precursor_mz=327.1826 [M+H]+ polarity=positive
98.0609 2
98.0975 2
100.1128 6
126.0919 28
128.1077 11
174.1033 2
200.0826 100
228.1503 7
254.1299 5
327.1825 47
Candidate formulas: C18H22N4O2 (+3.2 ppm), C17H26O6 (+7.3 ppm), C13H20F2N8 (-7.9 ppm); 32 CHNOPSFCl formulas within 10 ppm
Provide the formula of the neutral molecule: C18H22N4O2
Q: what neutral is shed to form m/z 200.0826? C7H13NO
Any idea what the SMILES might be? C=C(C)CN(CC)C(=O)C(=O)Nc1ccccc1-n1nccc1C
Which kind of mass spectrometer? Bruker timsTOF Pro 2
CE: 20 eV
Collision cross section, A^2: 174.1
